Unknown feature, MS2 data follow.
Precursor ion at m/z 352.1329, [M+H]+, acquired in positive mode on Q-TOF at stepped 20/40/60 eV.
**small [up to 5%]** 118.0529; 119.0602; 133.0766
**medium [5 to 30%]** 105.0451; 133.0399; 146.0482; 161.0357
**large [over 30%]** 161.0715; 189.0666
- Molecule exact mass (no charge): 351.1253
- Write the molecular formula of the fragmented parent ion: C16H22N3O4S+
- Fragment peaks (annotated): 189.0666 C10H9N2O2+, 161.0715 C9H9N2O+, 161.0357 C8H5N2O2+, 146.0482 C8H6N2O+, 133.0399 C7H5N2O+
- m/z 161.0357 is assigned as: C8H5N2O2+
- Neutral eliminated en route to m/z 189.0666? C6H13NO2S
- Elemental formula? C16H21N3O4S
- Unsaturation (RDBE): 8
- Please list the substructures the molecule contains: amide, sulfone, benzene ring, imidazole
- Proper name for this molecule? 4-(3-ethyl-2-oxo-2,3-dihydro-1H-1,3-benzodiazole-5-carbonyl)-2,6-dimethyl-1lambda6-thiomorpholine-1,1-dione
- Enter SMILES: CCn1c(=O)[nH]c2ccc(C(=O)N3CC(C)S(=O)(=O)C(C)C3)cc21
